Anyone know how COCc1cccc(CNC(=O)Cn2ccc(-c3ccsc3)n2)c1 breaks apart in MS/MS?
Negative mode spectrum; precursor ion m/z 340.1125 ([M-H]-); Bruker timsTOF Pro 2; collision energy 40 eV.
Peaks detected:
    82.9979 = 0.06 = C4H3S-
    135.0025 = 0.45
    148.0101 = 0.05 = C7H4N2S-
    149.0158 = 0.13
    149.0206 = 0.14
    149.0445 = 0.05
    161.0178 = 1.00 = C8H5N2S-
    163.0341 = 0.05 = C8H7N2S-
